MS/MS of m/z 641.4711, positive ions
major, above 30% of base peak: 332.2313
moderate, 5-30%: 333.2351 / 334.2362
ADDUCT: [2M+Na]+
FORMULA: C17H31N3O2
FRAGMENTS: 332.2313 C17H31N3NaO2+
INSTRUMENT: Bruker timsTOF Pro 2
COLLISION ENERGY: 20 eV
CCS: 248.5
